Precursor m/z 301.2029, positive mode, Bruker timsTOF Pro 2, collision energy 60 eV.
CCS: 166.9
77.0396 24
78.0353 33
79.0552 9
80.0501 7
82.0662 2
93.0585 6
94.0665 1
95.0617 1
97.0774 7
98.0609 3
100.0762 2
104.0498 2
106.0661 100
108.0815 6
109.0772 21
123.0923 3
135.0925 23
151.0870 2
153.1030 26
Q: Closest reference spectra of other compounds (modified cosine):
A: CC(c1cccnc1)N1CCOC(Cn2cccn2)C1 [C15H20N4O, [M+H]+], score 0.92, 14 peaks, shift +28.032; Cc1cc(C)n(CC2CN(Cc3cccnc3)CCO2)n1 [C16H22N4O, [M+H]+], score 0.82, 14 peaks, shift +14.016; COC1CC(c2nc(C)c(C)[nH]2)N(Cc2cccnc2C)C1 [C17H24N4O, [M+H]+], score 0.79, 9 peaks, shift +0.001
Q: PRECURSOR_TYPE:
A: [M+H]+
Q: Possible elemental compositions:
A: C9H26ClFN8 (+1.1 ppm), C17H24N4O (+2.0 ppm), C12H24F4N4 (+6.4 ppm); 11 CHNOPSFCl formulas within 10 ppm
Q: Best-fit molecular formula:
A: C17H24N4O
Q: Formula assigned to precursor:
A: C17H25N4O+
Q: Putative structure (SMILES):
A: Cc1cc(C)n(CC2CN(C(C)c3cccnc3)CCO2)n1
Q: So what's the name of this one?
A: 2-[(3,5-dimethyl-1H-pyrazol-1-yl)methyl]-4-[1-(pyridin-3-yl)ethyl]morpholine
